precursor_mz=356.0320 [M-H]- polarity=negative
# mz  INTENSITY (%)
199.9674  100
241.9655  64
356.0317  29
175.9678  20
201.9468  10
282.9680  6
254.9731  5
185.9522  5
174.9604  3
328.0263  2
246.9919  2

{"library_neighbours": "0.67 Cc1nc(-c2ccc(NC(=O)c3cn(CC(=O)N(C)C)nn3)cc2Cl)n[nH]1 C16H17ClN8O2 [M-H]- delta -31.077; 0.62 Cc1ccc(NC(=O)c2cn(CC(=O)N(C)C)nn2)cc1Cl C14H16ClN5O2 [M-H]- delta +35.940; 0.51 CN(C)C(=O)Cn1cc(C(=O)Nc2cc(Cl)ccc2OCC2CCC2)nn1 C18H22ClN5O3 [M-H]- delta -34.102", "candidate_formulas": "C12H7N9O3S (+0.1 ppm), C13H13Cl2N5O3 (-0.8 ppm), C12H4F5N7O (-1.3 ppm), C15H11F3NO4P (+4.2 ppm), C18H10F2NO3P (+7.4 ppm); 134 CHNOPSFCl formulas within 10 ppm", "formula": "C13H13Cl2N5O3", "fragments": "201.9468 C7H2Cl2NO2-; 185.9522 C7H2Cl2NO-; 175.9678 C6H4Cl2NO-", "smiles": "CN(C)C(=O)Cn1cc(C(=O)Nc2cc(Cl)cc(Cl)c2O)nn1", "instrument": "Bruker timsTOF Pro 2", "collision_energy": "20 eV", "ccs": "185.3"}
